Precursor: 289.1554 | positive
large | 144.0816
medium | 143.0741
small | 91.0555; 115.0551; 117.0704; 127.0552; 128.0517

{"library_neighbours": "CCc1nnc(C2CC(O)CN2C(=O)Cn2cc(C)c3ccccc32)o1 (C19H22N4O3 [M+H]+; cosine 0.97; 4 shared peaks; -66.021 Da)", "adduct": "[M+H]+", "formula": "C16H20N2O3", "precursor_ion": "C16H21N2O3+", "smiles": "COC(=O)C(C)(C)NC(=O)Cn1cc(C)c2ccccc21", "instrument": "Bruker timsTOF Pro 2", "collision_energy": "40 eV", "ccs": "171.3"}
